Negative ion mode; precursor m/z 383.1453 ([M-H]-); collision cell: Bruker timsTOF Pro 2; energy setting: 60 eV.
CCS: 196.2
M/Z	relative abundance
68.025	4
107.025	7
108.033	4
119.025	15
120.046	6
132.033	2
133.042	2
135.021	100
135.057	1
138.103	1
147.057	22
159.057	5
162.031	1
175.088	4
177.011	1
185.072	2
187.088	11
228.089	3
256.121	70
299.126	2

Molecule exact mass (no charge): 384.1522. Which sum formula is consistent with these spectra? C16H19F3N6O2. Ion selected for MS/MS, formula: C16H18F3N6O2-. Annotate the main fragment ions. 147.057 C8H7N2O-, 135.021 C6H3N2O2-, 119.025 C6H3N2O-. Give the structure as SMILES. O=C(Nc1ccc(OCC(F)(F)F)nc1)N1CCC(Cn2cncn2)CC1.
